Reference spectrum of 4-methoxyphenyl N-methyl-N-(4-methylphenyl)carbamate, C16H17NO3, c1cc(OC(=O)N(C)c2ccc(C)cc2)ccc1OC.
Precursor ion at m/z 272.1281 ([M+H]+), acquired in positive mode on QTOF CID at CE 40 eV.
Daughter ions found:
(120.0811 1.00)
(91.0544 0.19)
(148.0762 0.09)
(133.0529 0.06)
(93.0699 0.06)
(107.0496 0.04)
(77.0384 0.04)
(79.0542 0.03)
